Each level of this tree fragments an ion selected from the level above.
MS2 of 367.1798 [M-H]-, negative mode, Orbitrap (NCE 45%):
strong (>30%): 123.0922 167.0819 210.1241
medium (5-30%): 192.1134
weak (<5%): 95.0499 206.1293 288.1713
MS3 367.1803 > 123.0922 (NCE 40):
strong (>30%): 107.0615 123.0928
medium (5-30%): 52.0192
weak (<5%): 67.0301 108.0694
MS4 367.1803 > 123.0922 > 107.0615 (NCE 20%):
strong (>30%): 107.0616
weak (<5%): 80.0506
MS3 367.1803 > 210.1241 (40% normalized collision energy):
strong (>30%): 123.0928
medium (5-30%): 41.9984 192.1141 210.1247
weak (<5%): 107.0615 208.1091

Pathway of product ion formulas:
C17H27N4O3S- -(C10H16N2O3S)-> C7H11N2- -(CH4)-> C6H7N2-
C17H27N4O3S- -(C7H11NOS)-> C10H16N3O2-
FORMULA: C17H28N4O3S
SMILES: CC(C)(C)c1[nH]cnc1C(=O)N1CCOC2(CCS(=O)(=NC)CC2)C1
